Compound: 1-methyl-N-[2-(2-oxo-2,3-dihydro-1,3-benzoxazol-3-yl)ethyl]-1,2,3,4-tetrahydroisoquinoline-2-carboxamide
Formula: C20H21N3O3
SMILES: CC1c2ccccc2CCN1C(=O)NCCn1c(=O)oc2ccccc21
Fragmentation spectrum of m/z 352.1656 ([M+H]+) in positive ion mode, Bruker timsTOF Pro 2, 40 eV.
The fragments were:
**> 30 %** 131.0862 [C10H11+]; 174.0922 [C11H12NO+]
**5–30 %** 91.0548 [C7H7+]; 116.0627 [C9H8+]; 129.0706 [C10H9+]; 148.1128 [C10H14N+]; 162.0556 [C9H8NO2+]
**≤ 5 %** 118.0655 [C8H8N+]; 156.0813 [C11H10N+]; 179.0822 [C9H11N2O2+]; 205.0616 [C10H9N2O3+]
Ion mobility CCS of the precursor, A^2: 187.0
